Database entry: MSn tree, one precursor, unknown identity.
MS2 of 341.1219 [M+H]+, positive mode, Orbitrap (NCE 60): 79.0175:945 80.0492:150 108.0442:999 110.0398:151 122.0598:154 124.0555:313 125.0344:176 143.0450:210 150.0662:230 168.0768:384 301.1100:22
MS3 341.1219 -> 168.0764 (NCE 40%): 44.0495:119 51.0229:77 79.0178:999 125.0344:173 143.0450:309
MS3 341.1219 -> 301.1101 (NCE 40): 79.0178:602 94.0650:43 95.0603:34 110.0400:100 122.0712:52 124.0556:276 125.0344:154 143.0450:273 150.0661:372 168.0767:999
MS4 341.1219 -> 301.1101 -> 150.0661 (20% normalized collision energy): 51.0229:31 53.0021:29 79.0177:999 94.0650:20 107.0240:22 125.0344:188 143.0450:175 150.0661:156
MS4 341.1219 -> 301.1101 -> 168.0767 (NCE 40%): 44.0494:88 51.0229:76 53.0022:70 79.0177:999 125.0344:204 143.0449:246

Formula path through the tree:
C15H16F3N4O2+ -(F2H2)-> C15H14FN4O2+ -(C8H6FNO)-> C7H8N3O+
FORMULA	C15H15F3N4O2
SMILES	O=C(CCc1ccc(=O)[nH]c1)N1CCn2nc(C(F)(F)F)cc2C1
